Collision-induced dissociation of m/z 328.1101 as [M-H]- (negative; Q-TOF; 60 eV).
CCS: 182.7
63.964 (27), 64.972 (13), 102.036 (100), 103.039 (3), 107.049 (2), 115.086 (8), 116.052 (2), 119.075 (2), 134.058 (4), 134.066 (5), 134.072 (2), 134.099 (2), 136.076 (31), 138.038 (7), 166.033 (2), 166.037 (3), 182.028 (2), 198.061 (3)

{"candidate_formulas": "C12H25ClFN3S2 (+3.4 ppm), C10H21F2N5OS2 (+5.5 ppm), C17H19N3O2S (-7.4 ppm), C9H17F2N5O6 (+8.2 ppm); 55 CHNOPSFCl formulas within 10 ppm", "formula": "C17H19N3O2S", "fragments": "138.038 C7H8NS-, 102.036 C7H4N-, 64.972 HO2S-, 63.964 O2S-", "rdbe": "10", "smiles": "c1(C)ccc(S(=O)(=O)NCc2cccc(C#N)c2)cc1N(C)C"}
